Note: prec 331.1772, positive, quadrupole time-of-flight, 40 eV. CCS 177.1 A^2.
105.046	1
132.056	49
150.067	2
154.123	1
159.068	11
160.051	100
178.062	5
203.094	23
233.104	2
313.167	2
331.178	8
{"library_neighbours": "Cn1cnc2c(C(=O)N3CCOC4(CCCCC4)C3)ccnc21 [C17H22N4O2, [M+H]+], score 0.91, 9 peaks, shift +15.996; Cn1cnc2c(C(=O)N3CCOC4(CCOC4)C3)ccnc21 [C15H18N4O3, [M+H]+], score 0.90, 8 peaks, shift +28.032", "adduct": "[M+H]+", "candidate_formulas": "C10H22N10OS (+0.1 ppm), C9H24ClFN8O2 (+1.3 ppm), C16H30Cl2F2 (+2.0 ppm), C17H22N4O3 (+2.2 ppm), C16H27ClN2O3 (-3.3 ppm); 39 CHNOPSFCl formulas within 10 ppm", "formula": "C17H22N4O3", "precursor_ion": "C17H23N4O3+", "rdbe": "9", "name": "11-{3-methyl-3H-imidazo[4,5-b]pyridine-7-carbonyl}-3,8-dioxa-11-azaspiro[5.6]dodecane", "smiles": "Cn1cnc2c(C(=O)N3CCOCC4(CCOCC4)C3)ccnc21"}
